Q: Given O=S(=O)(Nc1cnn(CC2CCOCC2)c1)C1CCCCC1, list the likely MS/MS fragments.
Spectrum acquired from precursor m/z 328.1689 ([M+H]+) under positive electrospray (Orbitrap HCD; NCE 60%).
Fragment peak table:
s (above 30% of base peak): 69.0695 [C5H9+] 81.0694 [C6H9+] 97.0643 [C6H9O+] 99.0799 [C6H11O+]. m (5-30%): 43.0176 [C2H3O+] 55.0539 [C4H7+] 57.0332 [C3H5O+] 67.0538 [C5H7+] 79.0538 [C6H7+] 83.0850 [C6H11+] 84.0552 [C3H6N3+] 96.0551 [C4H6N3+] 182.1284 [C9H16N3O+]. w (below 5%): 98.0960 126.0908.
